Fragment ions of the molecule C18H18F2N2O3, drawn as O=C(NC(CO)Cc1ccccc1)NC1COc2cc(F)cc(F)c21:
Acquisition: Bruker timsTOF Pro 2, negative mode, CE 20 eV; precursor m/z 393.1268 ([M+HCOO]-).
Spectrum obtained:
mzs = [170.0424,274.1063,304.1167,347.1216]
intensities = [7,3,100,69]
CCS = 191.9
